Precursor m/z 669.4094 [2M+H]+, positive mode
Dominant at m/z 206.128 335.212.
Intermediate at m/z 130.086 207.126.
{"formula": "C17H26N4O3", "precursor_ion": "C34H53N8O6+", "fragments": "207.126 C10H15N4O+; 206.128 C11H16N3O+; 130.086 C6H12NO2+", "groups": "carboxylic acid; urea; pyrrolidine; pyrazole", "smiles": "Cn1cc(NC(=O)N2CCC(C)(C(=O)O)C2)c(C2CCCCC2)n1", "instrument": "Bruker timsTOF Pro 2", "collision_energy": "60 eV", "ccs": "261.9"}
